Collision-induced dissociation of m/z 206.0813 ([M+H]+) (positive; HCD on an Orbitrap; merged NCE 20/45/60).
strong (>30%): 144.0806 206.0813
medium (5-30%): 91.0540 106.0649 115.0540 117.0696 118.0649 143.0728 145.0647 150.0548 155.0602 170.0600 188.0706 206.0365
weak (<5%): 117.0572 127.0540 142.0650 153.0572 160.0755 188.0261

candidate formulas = C11H11NO3 (+0.6 ppm), C6H12ClN5O (+4.8 ppm), C8H12FNO4 (-4.9 ppm); 4 CHNOPSFCl formulas within 5 ppm
formula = C11H11NO3
fragments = 188.0706 C11H10NO2+, 150.0548 C8H8NO2+, 144.0806 C10H10N+, 143.0728 C10H9N+, 115.0540 C9H7+
neutral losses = H2O (water) to 188.0706
groups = carboxylic acid, lactam, benzene ring
smiles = O=C1CCCc2cc(C(=O)O)ccc2N1
